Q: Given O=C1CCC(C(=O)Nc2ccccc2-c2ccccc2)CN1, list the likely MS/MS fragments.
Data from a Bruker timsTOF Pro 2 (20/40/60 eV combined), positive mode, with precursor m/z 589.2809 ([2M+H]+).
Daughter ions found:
s (> 30 %): 295.1445
m (5–30 %): 98.0611 170.0975 266.1179
w (≤ 5 %): 126.0559 238.1234 278.1174
CCS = 231.7
